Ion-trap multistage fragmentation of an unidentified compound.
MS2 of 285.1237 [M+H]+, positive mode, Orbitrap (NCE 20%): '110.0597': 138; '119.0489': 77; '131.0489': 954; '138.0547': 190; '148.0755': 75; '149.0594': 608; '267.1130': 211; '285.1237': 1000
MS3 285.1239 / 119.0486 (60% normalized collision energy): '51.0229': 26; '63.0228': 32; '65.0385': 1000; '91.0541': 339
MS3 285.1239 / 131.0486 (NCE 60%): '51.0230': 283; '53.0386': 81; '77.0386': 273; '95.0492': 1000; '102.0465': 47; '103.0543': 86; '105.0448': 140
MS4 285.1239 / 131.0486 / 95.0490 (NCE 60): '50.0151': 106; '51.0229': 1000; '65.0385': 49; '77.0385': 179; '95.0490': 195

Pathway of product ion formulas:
C16H17N2O3+, minus C8H10N2O2 gives C8H7O+
C16H17N2O3+, minus C7H10N2O2 gives C9H7O+, minus C3 gives C6H7O+
FORMULA	C16H16N2O3
SMILES	Cc1cccc(C(=O)NCCc2ccc(C(=O)O)cc2)n1
